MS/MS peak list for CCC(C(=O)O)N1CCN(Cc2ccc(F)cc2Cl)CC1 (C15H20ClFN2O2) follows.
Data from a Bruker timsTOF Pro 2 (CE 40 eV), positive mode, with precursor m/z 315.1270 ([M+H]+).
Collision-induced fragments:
mass = 83.061 84.069 98.097 99.092 107.030 127.124 143.006 269.121
intensity = 0.027 0.070 0.023 0.029 0.031 0.125 1.000 0.026
ion = [C4H7N2+] [C4H8N2+] [C6H12N+] [C5H11N2+] [C7H4F+] [C7H15N2+] [C7H5ClF+] [C14H19ClFN2+]
Ion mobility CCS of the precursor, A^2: 171.1
